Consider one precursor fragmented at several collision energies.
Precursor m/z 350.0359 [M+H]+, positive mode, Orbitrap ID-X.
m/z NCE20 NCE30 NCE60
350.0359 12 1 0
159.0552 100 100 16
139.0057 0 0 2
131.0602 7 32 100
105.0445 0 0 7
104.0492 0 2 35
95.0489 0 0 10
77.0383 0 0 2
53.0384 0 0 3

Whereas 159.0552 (C9H7N2O+) is the most intense fragment under gentle conditions, 131.0602 (C8H7N2+) prevails under harsh ones.
Q: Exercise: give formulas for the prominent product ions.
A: 159.0552 C9H7N2O+, 131.0602 C8H7N2+
Q: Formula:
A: C15H12ClN3O3S
Q: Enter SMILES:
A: O=S(=O)(NCc1nccnc1-c1ccco1)c1ccccc1Cl
